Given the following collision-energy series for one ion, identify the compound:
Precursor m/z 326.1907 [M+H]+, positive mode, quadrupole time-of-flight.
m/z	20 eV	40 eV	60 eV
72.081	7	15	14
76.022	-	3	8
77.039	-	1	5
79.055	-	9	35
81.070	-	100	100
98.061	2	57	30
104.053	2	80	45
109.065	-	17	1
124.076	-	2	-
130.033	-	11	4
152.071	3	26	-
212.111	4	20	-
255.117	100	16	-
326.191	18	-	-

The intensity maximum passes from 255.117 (C12H19N2O2S+) at low energy to 81.070 (C6H9+) at high energy.
1. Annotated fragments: 255.117 C12H19N2O2S+, 212.111 C11H18NOS+, 152.071 C8H10NO2+, 130.033 C5H8NOS+, 109.065 C7H9O+, 104.053 C4H10NS+, 98.061 C5H8NO+, 81.070 C6H9+
2. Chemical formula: C16H27N3O2S
3. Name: N-[4-(thiomorpholine-4-carbonyl)cyclohexyl]pyrrolidine-1-carboxamide
4. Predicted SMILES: O=C(NC1CCC(C(=O)N2CCSCC2)CC1)N1CCCC1
